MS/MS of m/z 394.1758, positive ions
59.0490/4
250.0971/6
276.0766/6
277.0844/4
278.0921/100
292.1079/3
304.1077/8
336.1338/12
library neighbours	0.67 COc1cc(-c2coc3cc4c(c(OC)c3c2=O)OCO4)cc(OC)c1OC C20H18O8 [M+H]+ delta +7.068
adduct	[M+H]+
candidate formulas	C14H27N5O6S (+0.8 ppm), C22H23N3O4 (-0.8 ppm), C13H25FN7O4P (-1.1 ppm), C15H25F6N3S (+3.0 ppm); 47 CHNOPSFCl formulas within 5 ppm
formula	C22H23N3O4
class	Benzodiazines
groups	methoxy; aniline nitrogen; benzene ring; pyrimidine; alkyne
smiles	C#Cc1cccc(Nc2ncnc3cc(OCCOC)c(OCCOC)cc23)c1
name	Erlotinib
instrument	Orbitrap ID-X
collision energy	45% (normalized)
